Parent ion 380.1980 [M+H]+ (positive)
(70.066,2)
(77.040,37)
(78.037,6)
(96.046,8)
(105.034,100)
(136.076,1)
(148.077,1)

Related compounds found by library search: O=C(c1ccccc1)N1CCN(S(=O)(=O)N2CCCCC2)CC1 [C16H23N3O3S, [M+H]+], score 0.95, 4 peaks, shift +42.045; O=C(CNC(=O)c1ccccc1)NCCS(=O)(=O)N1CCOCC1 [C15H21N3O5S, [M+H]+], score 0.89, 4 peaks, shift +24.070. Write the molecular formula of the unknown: C22H25N3O3. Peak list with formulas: 105.034 C7H5O+; 96.046 C5H6NO+; 77.040 C6H5+. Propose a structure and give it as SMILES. O=C(c1ccccc1)N1CCC(C(=O)N2CCC(Oc3ccccn3)C2)CC1. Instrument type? Bruker timsTOF Pro 2. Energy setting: 60 eV. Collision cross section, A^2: 182.5.
